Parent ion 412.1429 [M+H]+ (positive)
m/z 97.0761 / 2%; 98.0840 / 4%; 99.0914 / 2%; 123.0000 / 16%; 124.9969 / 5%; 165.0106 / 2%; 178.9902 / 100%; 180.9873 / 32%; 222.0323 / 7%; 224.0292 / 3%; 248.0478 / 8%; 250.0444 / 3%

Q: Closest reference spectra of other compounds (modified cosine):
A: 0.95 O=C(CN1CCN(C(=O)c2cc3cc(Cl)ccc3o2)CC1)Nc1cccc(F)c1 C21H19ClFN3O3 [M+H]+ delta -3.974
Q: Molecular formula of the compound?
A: C22H22ClN3O3
Q: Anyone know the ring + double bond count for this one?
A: 13
Q: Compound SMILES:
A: Cc1ccc(NC(=O)CN2CCN(C(=O)c3cc4cc(Cl)ccc4o3)CC2)cc1
Q: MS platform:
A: Bruker timsTOF Pro 2
Q: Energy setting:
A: 60 eV
Q: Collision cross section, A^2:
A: 211.0
